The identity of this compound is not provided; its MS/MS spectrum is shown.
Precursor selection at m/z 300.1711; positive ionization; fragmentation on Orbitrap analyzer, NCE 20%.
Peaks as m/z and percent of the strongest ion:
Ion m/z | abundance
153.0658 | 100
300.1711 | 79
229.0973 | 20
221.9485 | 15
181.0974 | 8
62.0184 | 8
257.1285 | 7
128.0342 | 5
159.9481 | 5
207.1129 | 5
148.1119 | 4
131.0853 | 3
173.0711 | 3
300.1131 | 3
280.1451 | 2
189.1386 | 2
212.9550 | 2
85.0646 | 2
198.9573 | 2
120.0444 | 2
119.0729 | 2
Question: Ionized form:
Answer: [M+H]+
Question: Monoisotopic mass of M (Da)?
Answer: 299.1634
Question: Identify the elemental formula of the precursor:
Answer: C17H22N3O2+
Question: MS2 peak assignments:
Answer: 229.0973 C13H13N2O2+, 181.0974 C9H13N2O2+, 153.0658 C7H9N2O2+
Question: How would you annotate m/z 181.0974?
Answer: C9H13N2O2+
Question: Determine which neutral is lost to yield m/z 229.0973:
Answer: C4H9N
Question: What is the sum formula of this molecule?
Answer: C17H21N3O2
Question: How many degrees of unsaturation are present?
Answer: 9
Question: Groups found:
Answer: amide; aniline nitrogen; benzene ring; piperazine
Question: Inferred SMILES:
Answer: CCC1CN(c2ccccc2)CCN1C(=O)c1coc(C)n1
